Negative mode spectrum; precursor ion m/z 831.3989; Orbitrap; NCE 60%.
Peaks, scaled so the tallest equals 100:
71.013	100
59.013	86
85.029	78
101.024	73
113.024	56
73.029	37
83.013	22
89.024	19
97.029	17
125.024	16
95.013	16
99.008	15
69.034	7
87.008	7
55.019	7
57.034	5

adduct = [M+HCOO]-
fragments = 113.024 C5H5O3-; 101.024 C4H5O3-; 85.029 C4H5O2-; 71.013 C3H3O2-; 59.013 C2H3O2-
formula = C39H62O16
groups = ketone; alcohol; glycoside; steroid-type tetracycle
smiles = CC1OC(OC2C(CO)OC(OC3CCC4(C)C(CCC5C6CC=C(C(C)=O)C6(C)CCC54)C3)C(OC3OC(CO)C(O)C(O)C3O)C2O)C(O)C(O)C1O
